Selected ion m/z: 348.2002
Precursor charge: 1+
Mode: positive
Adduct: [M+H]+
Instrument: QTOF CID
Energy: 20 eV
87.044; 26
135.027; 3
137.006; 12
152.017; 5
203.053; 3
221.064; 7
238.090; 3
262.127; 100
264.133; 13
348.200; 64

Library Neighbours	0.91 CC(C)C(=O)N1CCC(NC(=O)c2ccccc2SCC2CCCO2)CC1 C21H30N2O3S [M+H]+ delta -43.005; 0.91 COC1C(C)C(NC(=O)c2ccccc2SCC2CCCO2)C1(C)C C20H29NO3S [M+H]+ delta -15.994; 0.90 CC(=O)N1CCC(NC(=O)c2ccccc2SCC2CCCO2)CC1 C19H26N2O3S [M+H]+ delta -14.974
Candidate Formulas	C20H29NO2S (+2.9 ppm), C15H30ClN5S (+5.4 ppm), C11H28F2N5O3P (+9.0 ppm); 28 CHNOPSFCl formulas within 10 ppm
Formula	C20H29NO2S
Smiles	O=C(NC1CCCCCCC1)c1ccccc1SCC1CCCO1
